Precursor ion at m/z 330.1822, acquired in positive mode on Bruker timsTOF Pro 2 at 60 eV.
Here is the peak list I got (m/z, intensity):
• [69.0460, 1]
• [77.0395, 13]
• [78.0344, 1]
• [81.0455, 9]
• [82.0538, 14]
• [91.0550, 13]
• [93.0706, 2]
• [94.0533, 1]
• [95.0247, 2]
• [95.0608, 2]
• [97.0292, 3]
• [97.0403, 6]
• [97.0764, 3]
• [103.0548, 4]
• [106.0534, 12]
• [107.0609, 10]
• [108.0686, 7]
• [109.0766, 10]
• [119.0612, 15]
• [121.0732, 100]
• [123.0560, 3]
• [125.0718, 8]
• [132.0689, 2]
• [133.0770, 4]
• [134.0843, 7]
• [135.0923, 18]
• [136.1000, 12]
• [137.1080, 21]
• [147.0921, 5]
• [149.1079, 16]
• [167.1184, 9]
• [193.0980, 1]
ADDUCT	[M+H]+
NEUTRAL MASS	329.1739
PRECURSOR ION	C18H24N3O3+
FRAGMENTS	149.1079 C9H13N2+, 137.1080 C8H13N2+, 136.1000 C8H12N2+, 135.0923 C8H11N2+, 119.0612 C7H7N2+, 91.0550 C7H7+, 82.0538 C4H6N2+, 77.0395 C6H5+
DIAGNOSTIC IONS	91.0550 = benzyl/tropylium; 77.0395 = phenyl
FORMULA	C18H23N3O3
RDBE	9
GROUPS	amide; alcohol; benzene ring; imidazole
SMILES	CCn1ccnc1C1OCCC1C(=O)NCc1cccc(CO)c1
